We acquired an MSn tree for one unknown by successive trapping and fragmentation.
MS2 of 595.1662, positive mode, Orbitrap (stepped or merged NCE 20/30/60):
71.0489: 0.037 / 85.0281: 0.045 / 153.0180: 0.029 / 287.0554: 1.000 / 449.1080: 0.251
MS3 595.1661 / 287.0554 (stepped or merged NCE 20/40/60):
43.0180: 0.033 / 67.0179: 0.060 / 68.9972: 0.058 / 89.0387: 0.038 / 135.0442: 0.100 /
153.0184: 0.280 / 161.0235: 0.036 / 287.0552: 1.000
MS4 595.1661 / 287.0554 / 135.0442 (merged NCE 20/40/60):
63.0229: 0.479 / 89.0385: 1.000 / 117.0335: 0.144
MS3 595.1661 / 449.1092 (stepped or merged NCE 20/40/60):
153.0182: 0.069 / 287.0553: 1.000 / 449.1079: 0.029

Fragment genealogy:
C27H31O15+, minus C12H20O9 gives C15H11O6+, minus C7H4O4 gives C8H7O2+
C27H31O15+, minus C6H10O4 gives C21H21O11+
ADDUCT	[M+H]+
FORMULA	C27H30O15
CLASS	Flavonoids / Flavonoid glycosides
SMILES	CC1OC(OCC2OC(Oc3cc(O)c4c(=O)cc(-c5ccc(O)c(O)c5)oc4c3)C(O)C(O)C2O)C(O)C(O)C1O
NAME	Luteolin 7-rutinoside
